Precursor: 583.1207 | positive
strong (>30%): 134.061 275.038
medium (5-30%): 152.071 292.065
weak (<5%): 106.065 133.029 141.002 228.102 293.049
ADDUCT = [2M+H]+
NEUTRAL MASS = 291.0565
FORMULA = C14H13NO4S
FRAGMENTS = 292.065 C14H14NO4S+, 275.038 C14H11O4S+, 141.002 C6H5O2S+, 134.061 C8H8NO+
SMILES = NC(=O)c1cccc(CS(=O)(=O)c2ccc(O)cc2)c1
INSTRUMENT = Bruker timsTOF Pro 2
COLLISION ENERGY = 40 eV
CCS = 232.8
